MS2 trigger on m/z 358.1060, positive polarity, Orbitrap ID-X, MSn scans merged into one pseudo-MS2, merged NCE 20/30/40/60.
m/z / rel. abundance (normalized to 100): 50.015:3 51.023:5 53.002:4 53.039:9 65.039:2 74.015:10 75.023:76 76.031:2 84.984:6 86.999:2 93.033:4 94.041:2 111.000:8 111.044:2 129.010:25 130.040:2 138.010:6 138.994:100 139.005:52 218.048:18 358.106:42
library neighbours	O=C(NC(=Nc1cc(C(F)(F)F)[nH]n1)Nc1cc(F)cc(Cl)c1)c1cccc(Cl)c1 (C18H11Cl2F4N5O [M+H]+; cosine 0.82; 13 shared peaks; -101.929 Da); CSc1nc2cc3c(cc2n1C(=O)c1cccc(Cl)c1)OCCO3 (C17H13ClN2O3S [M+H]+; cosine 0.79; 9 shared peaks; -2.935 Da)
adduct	[M+H]+
formula	C17H16ClN5O2
precursor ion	C17H17ClN5O2+
fragments	218.048 C11H9ClN3+, 138.994 C7H4ClO+, 111.000 C6H4Cl+, 75.023 C6H3+, 74.015 C6H2+
smiles	Cc1cc(NC(=O)c2ccccc2Cl)n(-c2nc(=O)c(C)c(C)[nH]2)n1
